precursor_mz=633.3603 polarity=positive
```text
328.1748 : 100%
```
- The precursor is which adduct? [2M+Na]+
- Calc. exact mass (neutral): 305.1852
- Molecular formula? C15H23N5O2
- Note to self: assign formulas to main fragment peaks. 328.1748 C15H23N5NaO2+
- Which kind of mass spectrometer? Bruker timsTOF Pro 2
- Energy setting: 20 eV
- Collision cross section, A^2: 264.9
